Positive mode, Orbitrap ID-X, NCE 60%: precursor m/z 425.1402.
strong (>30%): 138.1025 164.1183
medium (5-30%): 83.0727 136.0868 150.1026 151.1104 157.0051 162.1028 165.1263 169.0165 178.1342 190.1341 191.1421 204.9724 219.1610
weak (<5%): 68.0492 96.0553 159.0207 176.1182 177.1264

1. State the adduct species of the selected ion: [M+H]+
2. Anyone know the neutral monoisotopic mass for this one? 424.1336
3. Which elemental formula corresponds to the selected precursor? C19H26ClN4O3S+
4. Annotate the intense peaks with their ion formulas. 219.1610 C12H19N4+; 204.9724 C7H6ClO3S+; 190.1341 C11H16N3+; 178.1342 C10H16N3+; 164.1183 C9H14N3+; 151.1104 C8H13N3+; 138.1025 C7H12N3+; 83.0727 C5H9N+
5. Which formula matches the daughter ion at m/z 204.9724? C7H6ClO3S+
6. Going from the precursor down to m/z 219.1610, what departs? C7H7ClO3S
7. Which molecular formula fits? C19H25ClN4O3S
8. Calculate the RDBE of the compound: 9
9. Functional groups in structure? methoxy, sulfonamide, benzene ring, piperidine, aryl chloride
10. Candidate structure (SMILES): COc1ccc(S(=O)(=O)N2CCCC(c3nnc4n3CCCCC4)C2)cc1Cl
